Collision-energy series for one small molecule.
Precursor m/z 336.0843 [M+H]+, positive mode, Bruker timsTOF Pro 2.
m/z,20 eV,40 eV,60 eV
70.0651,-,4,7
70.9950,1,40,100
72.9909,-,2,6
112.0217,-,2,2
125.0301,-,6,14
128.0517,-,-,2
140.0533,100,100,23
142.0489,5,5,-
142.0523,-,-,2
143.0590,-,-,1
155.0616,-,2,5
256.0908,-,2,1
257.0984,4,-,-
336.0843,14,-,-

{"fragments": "140.0533 C7H10NS+; 125.0301 C6H7NS+", "formula": "C15H17N3O2S2", "smiles": "CCCc1nc(CN(c2cccc(C#N)c2)S(C)(=O)=O)cs1"}
